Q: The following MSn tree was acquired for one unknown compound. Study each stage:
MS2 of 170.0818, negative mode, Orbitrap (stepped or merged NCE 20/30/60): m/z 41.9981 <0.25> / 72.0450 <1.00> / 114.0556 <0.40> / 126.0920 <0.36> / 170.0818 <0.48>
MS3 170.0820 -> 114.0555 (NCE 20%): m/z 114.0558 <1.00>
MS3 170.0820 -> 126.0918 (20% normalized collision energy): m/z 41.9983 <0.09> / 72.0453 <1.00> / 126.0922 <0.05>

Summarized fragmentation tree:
C8H12NO3- -(C3H4O)-> C5H8NO2-
C8H12NO3- -(CO2)-> C7H12NO-
ADDUCT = [M-H]-
FORMULA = C8H13NO3
SMILES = O=C(CC)N1CCC(C(=O)O)C1
